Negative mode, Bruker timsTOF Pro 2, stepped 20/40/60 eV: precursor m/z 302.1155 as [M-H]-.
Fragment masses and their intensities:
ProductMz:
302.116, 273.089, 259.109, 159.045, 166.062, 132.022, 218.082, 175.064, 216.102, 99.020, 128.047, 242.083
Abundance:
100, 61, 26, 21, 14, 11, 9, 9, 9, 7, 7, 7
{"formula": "C15H17N3O4", "smiles": "COc1cccc2cc(C(C)NC(=O)C3CNC(=O)N3)oc12", "name": "N-[1-(7-methoxy-1-benzofuran-2-yl)ethyl]-2-oxoimidazolidine-4-carboxamide"}
